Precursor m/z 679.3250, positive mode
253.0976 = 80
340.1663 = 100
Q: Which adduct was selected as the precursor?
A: [2M+H]+
Q: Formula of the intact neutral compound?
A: C19H21N3O3
Q: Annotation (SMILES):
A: Cc1ccc(C(=O)N2CCOCC2)cc1NC(=O)c1cnccc1C
Q: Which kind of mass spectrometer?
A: Bruker timsTOF Pro 2
Q: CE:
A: 20/40/60 eV combined
Q: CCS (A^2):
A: 261.5
